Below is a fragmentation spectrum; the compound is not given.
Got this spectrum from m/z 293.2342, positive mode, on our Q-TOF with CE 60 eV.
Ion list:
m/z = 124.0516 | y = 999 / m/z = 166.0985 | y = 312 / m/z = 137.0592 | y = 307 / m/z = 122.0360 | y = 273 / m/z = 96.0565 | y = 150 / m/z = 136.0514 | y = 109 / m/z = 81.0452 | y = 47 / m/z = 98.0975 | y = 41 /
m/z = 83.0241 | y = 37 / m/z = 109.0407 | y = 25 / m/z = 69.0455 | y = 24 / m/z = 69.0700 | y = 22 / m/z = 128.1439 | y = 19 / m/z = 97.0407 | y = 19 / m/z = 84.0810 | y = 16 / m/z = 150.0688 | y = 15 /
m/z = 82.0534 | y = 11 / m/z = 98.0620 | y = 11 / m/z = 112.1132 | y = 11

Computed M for [M+H]+: 293.2342 - 1.0073 = 292.2269
For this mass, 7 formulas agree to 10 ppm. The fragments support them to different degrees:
C13H29FN4O2 -1.8 ppm, 5%
C16H28N4O +2.1 ppm, 99%
C14H33N2O2P -3.6 ppm, 5%
C9H25FN10 +7.4 ppm, 19%
C16H28N4O accounts for m/z 124.0516 as C5H6N3O+, something the runner-up C9H25FN10 cannot do.
Final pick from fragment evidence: C16H28N4O, at +2.1 ppm, RDBE 5.
Assigned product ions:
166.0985 C8H12N3O+, loss of C8H17N
137.0592 C6H7N3O+, loss of C10H22N
136.0514 C6H6N3O+, loss of C10H23N
124.0516 C5H6N3O+, loss of C11H23N
122.0360 C5H4N3O+, loss of C11H25N
96.0565 C4H6N3+, loss of C12H23NO
81.0452 C4H5N2+, loss of C12H24N2O
Structure: CCCc1cc(NC(=O)N2CCCC(CC)CC2)n(C)n1 (C16H28N4O).
